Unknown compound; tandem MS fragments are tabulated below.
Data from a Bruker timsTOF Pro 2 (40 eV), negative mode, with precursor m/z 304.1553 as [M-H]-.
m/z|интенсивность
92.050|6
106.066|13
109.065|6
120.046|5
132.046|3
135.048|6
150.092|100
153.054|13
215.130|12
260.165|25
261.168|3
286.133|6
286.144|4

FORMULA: C17H23NO4
SMILES: CCOCc1cccc(NC(=O)C2CCC(C(=O)O)CC2)c1
NAME: (1r,4r)-4-{[3-(ethoxymethyl)phenyl]carbamoyl}cyclohexane-1-carboxylic acid
